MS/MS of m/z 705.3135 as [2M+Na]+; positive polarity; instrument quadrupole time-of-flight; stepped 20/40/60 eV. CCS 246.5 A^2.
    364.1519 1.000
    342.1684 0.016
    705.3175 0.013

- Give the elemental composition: C20H23NO4
- Can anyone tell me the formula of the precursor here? C40H46N2NaO8+
- Which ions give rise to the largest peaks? 364.1519 C20H23NNaO4+
- From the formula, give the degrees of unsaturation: 10
